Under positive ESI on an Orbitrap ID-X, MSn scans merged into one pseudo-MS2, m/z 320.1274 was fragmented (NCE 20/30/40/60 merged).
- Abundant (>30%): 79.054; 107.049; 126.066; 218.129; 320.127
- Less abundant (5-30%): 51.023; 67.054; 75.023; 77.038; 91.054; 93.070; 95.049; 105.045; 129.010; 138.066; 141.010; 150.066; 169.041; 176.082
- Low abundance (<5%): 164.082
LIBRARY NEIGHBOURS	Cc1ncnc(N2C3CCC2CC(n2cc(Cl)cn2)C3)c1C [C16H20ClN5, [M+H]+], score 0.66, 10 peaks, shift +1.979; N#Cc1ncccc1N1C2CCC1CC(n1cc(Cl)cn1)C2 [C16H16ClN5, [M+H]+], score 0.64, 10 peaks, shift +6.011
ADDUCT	[M+H]+
NEUTRAL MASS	319.1200
CANDIDATE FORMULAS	C8H17F4N7S (-0.3 ppm), C15H18ClN5O (+0.4 ppm), C11H23ClFNO6 (+1.0 ppm), C11H19FN5O3P (-2.6 ppm), C12H19ClFN5O2 (-3.2 ppm); 24 CHNOPSFCl formulas within 5 ppm
FORMULA	C15H18ClN5O
FRAGMENTS	218.129 C12H16N3O+, 126.066 C5H8N3O+, 79.054 C6H7+
SMILES	c1(N2C3CCC2CC(n2cc(Cl)cn2)C3)nccn(C)c1=O
